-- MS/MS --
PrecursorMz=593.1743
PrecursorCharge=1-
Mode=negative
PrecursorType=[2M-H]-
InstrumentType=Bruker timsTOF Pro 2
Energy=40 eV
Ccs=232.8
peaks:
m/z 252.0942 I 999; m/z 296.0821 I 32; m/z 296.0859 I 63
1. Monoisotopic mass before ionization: 297.0914
2. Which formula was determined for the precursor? C32H23F2N6O4-
3. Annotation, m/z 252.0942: C15H11FN3-
4. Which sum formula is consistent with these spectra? C16H12FN3O2
5. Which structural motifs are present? carboxylic acid, benzene ring, pyridine, pyrazole, aryl fluoride
6. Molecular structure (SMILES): Cn1nccc1C=Cc1cc(C(=O)O)c2ccc(F)cc2n1
